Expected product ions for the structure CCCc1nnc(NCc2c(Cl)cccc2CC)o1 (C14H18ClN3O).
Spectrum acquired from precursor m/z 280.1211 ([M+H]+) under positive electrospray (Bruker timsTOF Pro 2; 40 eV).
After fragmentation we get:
91.0551=38[C7H7+]  115.0549=97[C9H7+]  117.0708=100[C9H9+]  125.0162=8[C7H6Cl+]  151.0318=24[C9H8Cl+]  153.0476=87[C9H10Cl+]
